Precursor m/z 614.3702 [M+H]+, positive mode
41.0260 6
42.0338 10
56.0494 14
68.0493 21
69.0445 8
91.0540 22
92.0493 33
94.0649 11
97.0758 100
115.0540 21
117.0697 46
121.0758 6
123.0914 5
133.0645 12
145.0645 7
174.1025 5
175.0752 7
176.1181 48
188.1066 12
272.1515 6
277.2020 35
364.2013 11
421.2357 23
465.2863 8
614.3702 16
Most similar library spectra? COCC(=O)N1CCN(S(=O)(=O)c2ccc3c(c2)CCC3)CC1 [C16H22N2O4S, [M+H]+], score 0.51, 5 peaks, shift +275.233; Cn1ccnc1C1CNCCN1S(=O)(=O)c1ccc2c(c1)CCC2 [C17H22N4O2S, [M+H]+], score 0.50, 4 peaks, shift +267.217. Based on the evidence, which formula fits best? C36H47N5O4. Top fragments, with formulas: 176.1181 C10H14N3+; 117.0697 C9H9+; 97.0758 C5H9N2+. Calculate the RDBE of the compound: 16. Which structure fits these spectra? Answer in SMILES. CC(C)(C)NC(=O)C1CN(Cc2cccnc2)CCN1CC(O)CC(Cc1ccccc1)C(=O)NC1c2ccccc2CC1O. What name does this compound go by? indinavir. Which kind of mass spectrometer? Orbitrap ID-X, MSn scans merged into one pseudo-MS2. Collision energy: merged NCE 20/30/40/60.
